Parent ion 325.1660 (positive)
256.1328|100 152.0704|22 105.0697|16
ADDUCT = [M+H]+
CANDIDATE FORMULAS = C18H20N4O2 (+0.3 ppm), C10H22ClFN8O (-0.6 ppm), C11H20N10S (-1.8 ppm), C13H21ClN8 (+2.9 ppm), C17H24O6 (+4.4 ppm); 17 CHNOPSFCl formulas within 5 ppm
FORMULA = C18H20N4O2
FRAGMENTS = 256.1328 C16H18NO2+, 152.0704 C8H10NO2+, 105.0697 C8H9+
SMILES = C(Cc1ccccc1)Oc1ccc(CNn2cnnc2)cc1OC
INSTRUMENT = Orbitrap ID-X
COLLISION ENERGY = 20% (normalized)
